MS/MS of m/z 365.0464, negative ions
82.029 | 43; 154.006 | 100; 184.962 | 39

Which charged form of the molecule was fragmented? [M+Cl]-. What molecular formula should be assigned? C17H15ClN2O3. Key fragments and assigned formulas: 82.029 C4H4NO-. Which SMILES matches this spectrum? CC(NC(=O)Cn1c(=O)oc2ccc(Cl)cc21)c1ccccc1. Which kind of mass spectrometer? Orbitrap ID-X. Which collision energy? NCE 60.
